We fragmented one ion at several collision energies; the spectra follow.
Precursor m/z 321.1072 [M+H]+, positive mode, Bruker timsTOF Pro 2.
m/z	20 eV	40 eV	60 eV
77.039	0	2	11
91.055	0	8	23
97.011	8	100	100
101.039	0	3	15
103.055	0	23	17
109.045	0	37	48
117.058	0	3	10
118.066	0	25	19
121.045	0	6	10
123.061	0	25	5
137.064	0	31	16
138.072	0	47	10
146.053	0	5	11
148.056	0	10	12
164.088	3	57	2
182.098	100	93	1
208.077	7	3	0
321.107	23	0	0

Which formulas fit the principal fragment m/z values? 182.098 C10H13FNO+; 164.088 C10H11FN+; 148.056 C9H7FN+; 146.053 C10H7F+; 138.072 C8H9FN+; 123.061 C8H8F+; 121.045 C8H6F+; 109.045 C7H6F+. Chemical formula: C16H17FN2O2S. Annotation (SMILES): O=C(NCc1ccsc1)N1CCOC(c2ccccc2F)C1.
